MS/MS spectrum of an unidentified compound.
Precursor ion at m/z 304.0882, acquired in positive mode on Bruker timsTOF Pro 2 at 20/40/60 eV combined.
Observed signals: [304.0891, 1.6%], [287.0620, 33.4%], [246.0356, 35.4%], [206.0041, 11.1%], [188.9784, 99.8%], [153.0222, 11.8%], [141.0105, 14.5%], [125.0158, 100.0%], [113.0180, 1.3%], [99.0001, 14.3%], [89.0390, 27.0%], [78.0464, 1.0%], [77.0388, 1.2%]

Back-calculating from [M+NH4]+, 304.0882 - 18.0338 yields a neutral mass of 286.0544 Da.
Accurate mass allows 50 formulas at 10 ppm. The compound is C12H15ClN2O2S (+0.3 ppm, 6 rings plus double bonds).
Annotated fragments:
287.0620 C12H16ClN2O2S+, loss of ammonia from the adduct (H3N)
246.0356 C10H13ClNO2S+, loss of C2H6N2
206.0041 C7H9ClNO2S+, loss of C5H10N2
188.9784 C7H6ClO2S+, loss of C5H13N3
125.0158 C7H6Cl+, loss of C5H13N3O2S; chlorobenzyl
89.0390 C7H5+, loss of C5H14ClN3O2S
Putative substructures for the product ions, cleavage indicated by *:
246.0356 *C(CC)NS(=O)(=O)c1ccc(C)cc1Cl
206.0041 *NS(=O)(=O)c1ccc(C)cc1Cl
188.9784 *S(=O)(=O)c1ccc(C)cc1Cl
125.0158 *c1ccc(C)cc1Cl
This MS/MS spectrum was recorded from CCC(CC#N)NS(=O)(=O)c1ccc(C)cc1Cl, which has the formula C12H15ClN2O2S.
